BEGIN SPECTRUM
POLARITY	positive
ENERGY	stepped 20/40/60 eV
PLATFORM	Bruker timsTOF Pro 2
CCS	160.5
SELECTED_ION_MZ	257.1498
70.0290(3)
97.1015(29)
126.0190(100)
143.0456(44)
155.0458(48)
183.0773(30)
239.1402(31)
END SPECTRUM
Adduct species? [M+H]+. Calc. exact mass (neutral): 256.1423. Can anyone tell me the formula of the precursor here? C12H21N2O4+. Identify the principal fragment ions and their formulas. 239.1402 C12H19N2O3+, 183.0773 C8H11N2O3+, 155.0458 C6H7N2O3+, 143.0456 C5H7N2O3+, 126.0190 C5H4NO3+. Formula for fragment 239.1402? C12H19N2O3+. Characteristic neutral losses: H2O (water) to 239.1402. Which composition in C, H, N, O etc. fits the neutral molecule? C12H20N2O4. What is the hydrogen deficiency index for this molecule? 4. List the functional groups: amide; alcohol; methoxy. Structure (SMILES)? COc1cc(C(=O)NCC(O)CC(C)(C)C)on1.
